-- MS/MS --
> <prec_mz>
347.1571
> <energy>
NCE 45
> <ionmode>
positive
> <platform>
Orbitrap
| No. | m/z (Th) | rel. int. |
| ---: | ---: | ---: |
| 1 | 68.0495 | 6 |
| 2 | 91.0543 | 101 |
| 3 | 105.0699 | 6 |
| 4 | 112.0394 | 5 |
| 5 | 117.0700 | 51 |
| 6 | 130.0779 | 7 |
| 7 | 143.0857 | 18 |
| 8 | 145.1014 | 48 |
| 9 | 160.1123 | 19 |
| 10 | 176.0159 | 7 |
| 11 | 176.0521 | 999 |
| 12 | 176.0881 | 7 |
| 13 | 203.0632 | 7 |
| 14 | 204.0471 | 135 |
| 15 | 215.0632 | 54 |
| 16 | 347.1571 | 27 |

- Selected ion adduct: [M+H]+
- What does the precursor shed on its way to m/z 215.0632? C10H12
- What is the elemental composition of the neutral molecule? C19H20F2N2O2
- What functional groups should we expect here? amide; benzene ring; pyridine; pyrrolidine
- Structure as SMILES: c1cnc(C(=O)N2CCC(Cc3ccccc3)C2)cc1OCC(F)F
